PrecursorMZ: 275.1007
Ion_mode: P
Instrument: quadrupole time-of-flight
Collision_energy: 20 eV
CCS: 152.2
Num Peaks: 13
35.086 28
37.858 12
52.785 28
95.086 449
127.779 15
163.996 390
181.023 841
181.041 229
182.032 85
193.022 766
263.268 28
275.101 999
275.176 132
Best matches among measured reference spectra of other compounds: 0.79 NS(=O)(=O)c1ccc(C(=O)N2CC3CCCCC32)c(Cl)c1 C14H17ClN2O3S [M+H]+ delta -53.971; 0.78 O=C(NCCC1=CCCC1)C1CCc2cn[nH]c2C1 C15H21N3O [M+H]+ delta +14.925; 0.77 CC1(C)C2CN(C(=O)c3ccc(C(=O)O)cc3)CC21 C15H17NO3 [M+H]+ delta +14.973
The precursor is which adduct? [M+H-NH3]+
Top-ranked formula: C12H16F3N3O2
Major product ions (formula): 193.022 C6H4F3N2O2+, 181.023 C5H4F3N2O2+, 95.086 C7H11+
Structure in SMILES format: C1CCCCC1(N)CNC(=O)c1ncoc1C(F)(F)F
